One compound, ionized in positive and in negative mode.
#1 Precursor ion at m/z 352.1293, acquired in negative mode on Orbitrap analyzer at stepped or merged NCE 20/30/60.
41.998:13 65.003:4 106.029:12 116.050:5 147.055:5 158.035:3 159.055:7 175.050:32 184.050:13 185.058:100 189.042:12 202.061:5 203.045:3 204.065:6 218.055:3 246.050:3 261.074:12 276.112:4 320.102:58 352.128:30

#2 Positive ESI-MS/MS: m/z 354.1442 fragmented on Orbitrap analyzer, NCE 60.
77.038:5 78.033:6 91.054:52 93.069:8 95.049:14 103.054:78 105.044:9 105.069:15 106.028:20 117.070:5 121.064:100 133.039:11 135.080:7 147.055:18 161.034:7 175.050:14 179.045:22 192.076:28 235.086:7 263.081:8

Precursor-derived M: 353.1366 from 352.1293 as [M-H]-, 353.1369 from 354.1442 as [M+H]+.
- Molecular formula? C19H19N3O4
- Top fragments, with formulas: from the [M-H]- precursor, 320.102 C18H14N3O3-, 189.042 C10H7NO3-, 184.050 C10H6N3O-, 175.050 C9H7N2O2-, 41.998 CNO-
- Structure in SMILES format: COC(=O)C(Cc1ccccc1)NC(=O)c1cc(C)nc2onc(C)c12
